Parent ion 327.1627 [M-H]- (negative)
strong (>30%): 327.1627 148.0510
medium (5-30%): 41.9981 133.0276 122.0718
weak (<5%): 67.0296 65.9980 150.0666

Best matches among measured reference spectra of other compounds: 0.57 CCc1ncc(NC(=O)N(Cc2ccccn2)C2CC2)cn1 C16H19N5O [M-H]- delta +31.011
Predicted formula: C18H21FN4O
Give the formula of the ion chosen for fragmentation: C18H20FN4O-
Can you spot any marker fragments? 41.9981 = cyanate
Q: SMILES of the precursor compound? CCc1ncc(NC(=O)N2CCC(Cc3ccc(F)cc3)C2)cn1
Chemical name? N-(2-ethylpyrimidin-5-yl)-3-[(4-fluorophenyl)methyl]pyrrolidine-1-carboxamide
Instrument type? Orbitrap ID-X
Energy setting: merged NCE 20/45/60
